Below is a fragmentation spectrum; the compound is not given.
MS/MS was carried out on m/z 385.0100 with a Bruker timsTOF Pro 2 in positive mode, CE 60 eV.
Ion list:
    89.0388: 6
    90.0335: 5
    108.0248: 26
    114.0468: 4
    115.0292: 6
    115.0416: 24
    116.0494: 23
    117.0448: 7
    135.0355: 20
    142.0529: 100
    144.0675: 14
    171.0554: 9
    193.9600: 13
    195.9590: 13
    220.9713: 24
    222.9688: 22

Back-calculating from [M+H]+, 385.0100 - 1.0073 yields a neutral mass of 384.0027 Da.
Allowing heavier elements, C17H10BrFN4O fits at +1.4 ppm (RDBE 14).
Candidate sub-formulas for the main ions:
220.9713 C9H6BrN2+, loss of C8H5FN2O
144.0675 C9H8N2+, loss of C8H3BrFN2O
142.0529 C9H6N2+, loss of C8H5BrFN2O
135.0355 C7H4FN2+, loss of C10H7BrN2O
108.0248 C6H3FN+, loss of C11H8BrN3O
Q: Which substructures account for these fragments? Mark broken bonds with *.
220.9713 *c1cccc(-n2cc(Br)cn2)c1
144.0675 *c1cccc(-n2cc(*)cn2)c1
142.0529 *c1cccc(-n2cc(*)cn2)c1
135.0355 *Nc1ccc(C#N)cc1F
The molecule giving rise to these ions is N#Cc1ccc(NC(=O)c2cccc(-n3cc(Br)cn3)c2)c(F)c1 (C17H10BrFN4O).
